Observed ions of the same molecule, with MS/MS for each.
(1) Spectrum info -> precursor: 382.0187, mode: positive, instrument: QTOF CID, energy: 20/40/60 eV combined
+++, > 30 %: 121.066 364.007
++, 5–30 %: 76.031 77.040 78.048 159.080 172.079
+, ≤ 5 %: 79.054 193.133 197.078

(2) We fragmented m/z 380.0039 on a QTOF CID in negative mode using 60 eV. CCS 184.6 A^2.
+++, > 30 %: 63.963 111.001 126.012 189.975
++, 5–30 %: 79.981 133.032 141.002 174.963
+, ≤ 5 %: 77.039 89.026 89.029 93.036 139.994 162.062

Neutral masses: 381.0114 from 382.0187 as [M+H]+, 381.0112 from 380.0039 as [M-H]-.
Empirical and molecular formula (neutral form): C13H16ClNO6S2
Identify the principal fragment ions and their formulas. from the [M-H]- precursor, 189.975 C6H5ClNO2S-, 174.963 C6H4ClO2S-, 133.032 C5H9O2S-, 111.001 C6H4Cl-, 63.963 O2S-
Title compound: 3-chloro-4-{[(1,1-dioxo-1lambda6-thian-3-yl)methyl]sulfamoyl}benzoic acid
In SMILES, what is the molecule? O=C(O)c1ccc(S(=O)(=O)NCC2CCCS(=O)(=O)C2)c(Cl)c1
